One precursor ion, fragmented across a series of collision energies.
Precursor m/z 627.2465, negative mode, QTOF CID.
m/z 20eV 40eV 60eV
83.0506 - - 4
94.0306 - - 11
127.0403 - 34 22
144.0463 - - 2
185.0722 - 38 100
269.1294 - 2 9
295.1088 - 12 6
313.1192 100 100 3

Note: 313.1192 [C17H17N2O4-] is the top peak at low CE, replaced by 185.0722 [C11H9N2O-] once the energy is high.
adduct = [2M-H]-
fragments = 313.1192 C17H17N2O4-, 295.1088 C17H15N2O3-, 185.0722 C11H9N2O-, 127.0403 C6H7O3-, 94.0306 C5H4NO-
formula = C17H18N2O4
smiles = c1ccc(Oc2ccncc2)cc1NC(=O)CC(C)(C)C(=O)O
